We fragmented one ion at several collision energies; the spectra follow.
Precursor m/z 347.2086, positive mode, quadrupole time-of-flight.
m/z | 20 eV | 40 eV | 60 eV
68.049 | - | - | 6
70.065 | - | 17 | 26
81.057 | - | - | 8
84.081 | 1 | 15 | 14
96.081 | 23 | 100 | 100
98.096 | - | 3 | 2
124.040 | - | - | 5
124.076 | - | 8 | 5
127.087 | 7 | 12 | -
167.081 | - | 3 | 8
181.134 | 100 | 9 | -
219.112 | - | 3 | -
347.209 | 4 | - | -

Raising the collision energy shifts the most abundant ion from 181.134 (C10H17N2O+) to 96.081 (C6H10N+).
- How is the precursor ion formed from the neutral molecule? [M+H]+
- Elemental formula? C18H26N4O3
- Please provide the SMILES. C=CCNC(=O)CN1CCC(Oc2ccc(C(=O)N(C)C)cn2)CC1
